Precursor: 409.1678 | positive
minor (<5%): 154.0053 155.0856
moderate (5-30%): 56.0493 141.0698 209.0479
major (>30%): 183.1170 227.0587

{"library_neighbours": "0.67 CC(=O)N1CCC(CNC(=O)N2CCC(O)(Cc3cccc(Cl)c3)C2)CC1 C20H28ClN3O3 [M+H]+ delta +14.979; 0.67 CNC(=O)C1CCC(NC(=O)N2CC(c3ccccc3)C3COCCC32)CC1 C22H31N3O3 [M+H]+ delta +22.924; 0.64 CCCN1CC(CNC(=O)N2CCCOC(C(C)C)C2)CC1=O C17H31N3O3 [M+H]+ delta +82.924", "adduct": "[M+H]+", "candidate_formulas": "C24H25ClN2O2 (+0.2 ppm), C16H26ClF5N2O2 (+0.6 ppm), C14H31ClF2N4OS2 (+2.3 ppm), C12H28ClF2N6O3P (-2.9 ppm), C12H27F2N4O7P (+4.9 ppm); 77 CHNOPSFCl formulas within 5 ppm", "formula": "C24H25ClN2O2", "smiles": "c1(C#N)c(Cl)cccc1OCC(O)CNC(C)(C)Cc1ccc2ccccc2c1", "instrument": "Orbitrap ID-X", "collision_energy": "NCE 30%"}
